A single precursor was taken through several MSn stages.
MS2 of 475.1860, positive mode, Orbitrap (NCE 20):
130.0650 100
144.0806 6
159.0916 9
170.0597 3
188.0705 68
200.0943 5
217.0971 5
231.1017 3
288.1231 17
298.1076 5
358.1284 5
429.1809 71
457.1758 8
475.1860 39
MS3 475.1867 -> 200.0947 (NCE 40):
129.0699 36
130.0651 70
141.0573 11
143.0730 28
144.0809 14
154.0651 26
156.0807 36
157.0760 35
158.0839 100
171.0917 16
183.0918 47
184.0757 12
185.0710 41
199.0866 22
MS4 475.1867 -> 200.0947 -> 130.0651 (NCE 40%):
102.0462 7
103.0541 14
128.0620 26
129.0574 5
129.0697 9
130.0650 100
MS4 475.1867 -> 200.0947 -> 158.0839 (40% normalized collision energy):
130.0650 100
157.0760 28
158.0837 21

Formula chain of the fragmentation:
C27H27N2O6+ -(C15H15O5)-> C12H12N2O+ -(C3H4NO)-> C9H8N+
C27H27N2O6+ -(C15H15O5)-> C12H12N2O+ -(C2H2O)-> C10H10N2+
Fragmented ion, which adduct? [M+H]+
Formula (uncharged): C27H26N2O6
Can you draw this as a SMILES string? Cc1c(OCC(=O)NC(Cc2c[nH]c3ccccc23)C(=O)O)ccc2c3c(c(=O)oc12)CCCC3
Which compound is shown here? EiM07-17243
